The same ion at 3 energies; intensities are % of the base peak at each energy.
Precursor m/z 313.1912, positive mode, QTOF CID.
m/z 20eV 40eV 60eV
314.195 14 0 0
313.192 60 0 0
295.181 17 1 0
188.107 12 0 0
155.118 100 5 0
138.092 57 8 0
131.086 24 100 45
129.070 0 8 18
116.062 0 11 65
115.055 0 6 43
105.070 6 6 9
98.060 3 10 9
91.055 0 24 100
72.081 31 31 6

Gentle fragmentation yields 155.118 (C8H15N2O+) as the main ion, while stronger fragmentation makes 91.055 (C7H7+) the main ion.
What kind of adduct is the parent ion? [M+H]+
Assigned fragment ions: 295.181 C19H23N2O+, 188.107 C12H14NO+, 155.118 C8H15N2O+, 138.092 C8H12NO+, 131.086 C10H11+, 129.070 C10H9+, 116.062 C9H8+, 115.055 C9H7+
Give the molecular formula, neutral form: C19H24N2O2
Identify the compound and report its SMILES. C1(=O)CC(CNC(=O)CC=Cc2ccc(C)cc2)CN1C1CC1
